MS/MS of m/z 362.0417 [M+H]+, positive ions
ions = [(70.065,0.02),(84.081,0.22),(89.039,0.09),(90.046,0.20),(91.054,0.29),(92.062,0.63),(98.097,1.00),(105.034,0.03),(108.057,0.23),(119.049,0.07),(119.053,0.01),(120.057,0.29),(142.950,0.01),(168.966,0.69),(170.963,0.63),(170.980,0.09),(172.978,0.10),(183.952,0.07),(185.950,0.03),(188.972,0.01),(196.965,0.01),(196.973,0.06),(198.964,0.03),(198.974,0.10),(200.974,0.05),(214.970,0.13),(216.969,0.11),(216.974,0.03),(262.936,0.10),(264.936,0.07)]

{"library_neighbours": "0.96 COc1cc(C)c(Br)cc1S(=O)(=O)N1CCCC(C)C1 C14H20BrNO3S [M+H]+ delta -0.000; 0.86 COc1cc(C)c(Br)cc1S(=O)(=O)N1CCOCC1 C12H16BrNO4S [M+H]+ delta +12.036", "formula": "C14H20BrNO3S", "precursor_ion": "C14H21BrNO3S+", "fragments": "168.966 C7H6Br+, 98.097 C6H12N+, 92.062 C7H8+", "smiles": "COc1cc(C)c(Br)cc1S(=O)(=O)N1CCC(C)CC1", "instrument": "Bruker timsTOF Pro 2", "collision_energy": "40 eV", "ccs": "170.3"}
